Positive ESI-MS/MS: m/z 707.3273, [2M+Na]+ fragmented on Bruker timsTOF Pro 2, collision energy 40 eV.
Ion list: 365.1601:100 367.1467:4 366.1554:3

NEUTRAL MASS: 342.1692
FORMULA: C18H22N4O3
